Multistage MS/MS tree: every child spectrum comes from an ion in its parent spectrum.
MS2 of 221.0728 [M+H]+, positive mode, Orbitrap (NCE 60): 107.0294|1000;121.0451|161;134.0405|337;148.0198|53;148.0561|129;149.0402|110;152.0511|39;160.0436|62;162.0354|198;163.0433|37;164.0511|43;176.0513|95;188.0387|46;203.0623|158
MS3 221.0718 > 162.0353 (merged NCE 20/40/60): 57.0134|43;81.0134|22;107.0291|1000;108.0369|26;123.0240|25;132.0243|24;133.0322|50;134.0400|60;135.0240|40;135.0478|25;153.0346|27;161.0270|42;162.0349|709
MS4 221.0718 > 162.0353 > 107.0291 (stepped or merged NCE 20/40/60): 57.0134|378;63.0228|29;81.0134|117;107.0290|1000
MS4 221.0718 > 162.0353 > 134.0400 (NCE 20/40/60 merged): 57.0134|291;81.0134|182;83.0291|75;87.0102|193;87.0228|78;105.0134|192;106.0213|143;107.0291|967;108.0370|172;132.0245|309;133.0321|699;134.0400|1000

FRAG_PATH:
C11H10FN2O2+ -(C2H5NO)-> C9H5FNO+ -(C2HNO)-> C7H4F+
C11H10FN2O2+ -(C2H5NO)-> C9H5FNO+ -(CO)-> C8H5FN+
{"formula": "C11H9FN2O2", "smiles": "Cn1cncc1-c1cc(F)ccc1C(=O)O"}
